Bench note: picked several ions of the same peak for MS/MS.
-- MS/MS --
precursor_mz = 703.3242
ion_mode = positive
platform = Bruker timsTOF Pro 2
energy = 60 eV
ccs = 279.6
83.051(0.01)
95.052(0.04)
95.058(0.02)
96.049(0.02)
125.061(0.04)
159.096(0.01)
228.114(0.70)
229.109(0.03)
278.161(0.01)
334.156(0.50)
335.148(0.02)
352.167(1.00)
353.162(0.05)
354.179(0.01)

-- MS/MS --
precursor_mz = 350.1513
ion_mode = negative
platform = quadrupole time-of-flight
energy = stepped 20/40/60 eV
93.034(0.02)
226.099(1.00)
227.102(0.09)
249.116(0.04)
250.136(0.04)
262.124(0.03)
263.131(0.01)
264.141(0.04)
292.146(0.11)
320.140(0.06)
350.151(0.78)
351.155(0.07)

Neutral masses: 351.1585 from 703.3242 as [2M+H]+, 351.1586 from 350.1513 as [M-H]-.
Question: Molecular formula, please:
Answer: C20H21N3O3
Question: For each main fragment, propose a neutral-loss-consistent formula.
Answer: from the [M-H]- precursor, 320.140 C19H18N3O2-; 292.146 C18H18N3O-; 250.136 C16H16N3-; 226.099 C13H12N3O-
Question: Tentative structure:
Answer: Cc1cc(C)c(-c2cc(NC(=O)c3occ4c3CCOC4)[nH]n2)cc1C
